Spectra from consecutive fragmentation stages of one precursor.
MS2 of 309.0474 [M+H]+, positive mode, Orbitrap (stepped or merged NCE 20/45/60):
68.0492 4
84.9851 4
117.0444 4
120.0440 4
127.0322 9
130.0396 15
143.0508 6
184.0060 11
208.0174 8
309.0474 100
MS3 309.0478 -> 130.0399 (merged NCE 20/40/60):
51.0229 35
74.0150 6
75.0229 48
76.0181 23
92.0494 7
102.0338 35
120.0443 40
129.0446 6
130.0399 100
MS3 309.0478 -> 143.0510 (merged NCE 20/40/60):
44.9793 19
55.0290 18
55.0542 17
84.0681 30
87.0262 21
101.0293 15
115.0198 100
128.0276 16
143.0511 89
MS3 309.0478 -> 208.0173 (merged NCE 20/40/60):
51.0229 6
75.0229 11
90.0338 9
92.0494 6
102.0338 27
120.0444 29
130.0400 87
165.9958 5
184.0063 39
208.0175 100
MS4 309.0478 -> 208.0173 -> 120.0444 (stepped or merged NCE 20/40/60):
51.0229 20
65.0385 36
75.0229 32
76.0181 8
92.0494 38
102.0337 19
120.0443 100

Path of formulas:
C12H13N4O2S2+ -(C7H4NO2S)-> C5H9N3S+
- Neutral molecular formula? C12H12N4O2S2
- In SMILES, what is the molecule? c12ccccc1C(Nc1nnc(CCC)s1)=NS2(=O)=O
